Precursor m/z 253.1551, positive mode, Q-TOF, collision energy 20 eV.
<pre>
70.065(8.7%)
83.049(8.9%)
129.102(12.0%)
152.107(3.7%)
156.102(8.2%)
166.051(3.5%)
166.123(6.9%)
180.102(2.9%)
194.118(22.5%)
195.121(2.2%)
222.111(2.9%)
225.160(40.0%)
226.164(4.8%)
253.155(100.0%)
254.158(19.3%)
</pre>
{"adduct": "[M+H-H2O]+", "candidate_formulas": "C13H22N2O4 (+1.6 ppm), C7H23N6O3P (+5.4 ppm), C11H19FN6O (-7.6 ppm); 12 CHNOPSFCl formulas within 10 ppm", "formula": "C13H22N2O4", "precursor_ion": "C13H21N2O3+", "fragments": "225.160 C12H21N2O2+, 194.118 C11H16NO2+, 166.123 C10H16NO+, 156.102 C8H14NO2+, 152.107 C9H14NO+, 129.102 C6H13N2O+, 83.049 C5H7O+, 70.065 C4H8N+", "neutral_losses": "CO (carbon monoxide) to 225.160", "smiles": "CNC(=O)C1CCCN1C(=O)CC(C)(C)CC(=O)O"}
